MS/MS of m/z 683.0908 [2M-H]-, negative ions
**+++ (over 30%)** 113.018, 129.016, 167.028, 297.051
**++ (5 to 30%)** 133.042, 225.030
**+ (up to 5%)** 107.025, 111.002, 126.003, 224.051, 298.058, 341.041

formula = C14H12F2N2O4S
precursor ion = C28H23F4N4O8S2-
fragments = 297.051 C13H11F2N2O2S-, 129.016 C6H3F2O-, 113.018 C4H5N2S-, 111.002 C4H3N2S-
groups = carboxylic acid, amide, benzene ring, thiazole, aryl fluoride
smiles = CC(Oc1ccc(F)c(F)c1)C(=O)NCc1nc(C(=O)O)cs1
name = 2-{[2-(3,4-difluorophenoxy)propanamido]methyl}-1,3-thiazole-4-carboxylic acid
instrument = Bruker timsTOF Pro 2
collision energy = 60 eV
ccs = 243.1
